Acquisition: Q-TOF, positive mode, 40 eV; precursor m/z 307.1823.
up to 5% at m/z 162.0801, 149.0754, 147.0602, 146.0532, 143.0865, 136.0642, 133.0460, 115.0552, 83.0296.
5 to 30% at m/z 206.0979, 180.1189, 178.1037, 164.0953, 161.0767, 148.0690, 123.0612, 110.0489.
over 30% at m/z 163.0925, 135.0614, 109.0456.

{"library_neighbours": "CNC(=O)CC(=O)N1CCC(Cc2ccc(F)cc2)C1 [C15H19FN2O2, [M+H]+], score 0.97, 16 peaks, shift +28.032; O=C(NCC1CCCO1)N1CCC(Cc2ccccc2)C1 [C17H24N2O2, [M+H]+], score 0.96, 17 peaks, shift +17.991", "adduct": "[M+H]+", "formula": "C17H23FN2O2", "fragments": "163.0925 C11H12F+; 161.0767 C11H10F+; 135.0614 C9H8F+; 123.0612 C8H8F+; 109.0456 C7H6F+", "smiles": "O=C(NCC1CCCO1)N1CCC(Cc2ccc(F)cc2)C1", "name": "3-[(4-fluorophenyl)methyl]-N-[(oxolan-2-yl)methyl]pyrrolidine-1-carboxamide"}
